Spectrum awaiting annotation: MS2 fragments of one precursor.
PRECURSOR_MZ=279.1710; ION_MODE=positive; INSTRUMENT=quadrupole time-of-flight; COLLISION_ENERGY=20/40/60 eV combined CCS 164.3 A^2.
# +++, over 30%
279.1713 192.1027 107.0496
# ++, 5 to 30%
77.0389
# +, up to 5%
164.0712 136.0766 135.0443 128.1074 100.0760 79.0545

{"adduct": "[M+H]+", "formula": "C15H22N2O3", "name": "2-(3-hydroxyphenyl)-N-[3-(morpholin-4-yl)propyl]acetamide", "smiles": "O=C(Cc1cccc(O)c1)NCCCN1CCOCC1"}
